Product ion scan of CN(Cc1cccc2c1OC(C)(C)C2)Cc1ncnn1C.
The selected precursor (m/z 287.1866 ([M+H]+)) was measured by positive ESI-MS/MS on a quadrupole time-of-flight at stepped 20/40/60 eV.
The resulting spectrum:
Ion m/z = 91.055 105.070 119.050 133.102 161.097 204.139 287.188
rel. int. = 26 6 32 2 100 3 3
ann = [C7H7+] [C8H9+] [C8H7O+] [C10H13+] [C11H13O+] [C13H18NO+] [C16H23N4O+]
CCS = 166.8
